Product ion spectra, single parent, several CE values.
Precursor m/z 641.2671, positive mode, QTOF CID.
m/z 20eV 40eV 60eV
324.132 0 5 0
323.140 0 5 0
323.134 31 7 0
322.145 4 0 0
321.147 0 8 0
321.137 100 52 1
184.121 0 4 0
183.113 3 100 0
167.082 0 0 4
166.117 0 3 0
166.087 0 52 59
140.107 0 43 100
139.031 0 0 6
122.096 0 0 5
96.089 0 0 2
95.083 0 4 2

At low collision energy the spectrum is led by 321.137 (C17H22ClN2O2+); at high energy, 140.107 (C8H14NO+) takes over.
1. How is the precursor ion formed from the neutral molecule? [2M+H]+
2. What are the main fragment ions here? 321.137 C17H22ClN2O2+; 183.113 C9H15N2O2+; 166.087 C9H12NO2+; 140.107 C8H14NO+
3. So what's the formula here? C17H21ClN2O2
4. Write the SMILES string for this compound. CC(NC(=O)N1CC2C3CCC(O3)C2C1)c1cccc(Cl)c1
